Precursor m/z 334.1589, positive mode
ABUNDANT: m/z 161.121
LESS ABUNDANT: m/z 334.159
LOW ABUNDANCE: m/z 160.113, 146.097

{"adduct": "[M+H]+", "candidate_formulas": "C17H23N3O2S (+1.6 ppm), C10H26ClFN5O2P (+5.9 ppm), C12H21F2N7S (-9.3 ppm); 45 CHNOPSFCl formulas within 10 ppm", "formula": "C17H23N3O2S", "fragments": "161.121 C11H15N+; 160.113 C11H14N+", "smiles": "CCc1cccc2c1N(S(=O)(=O)c1cn(C(C)C)cn1)CCC2", "instrument": "Bruker timsTOF Pro 2", "collision_energy": "20 eV", "ccs": "176.9"}
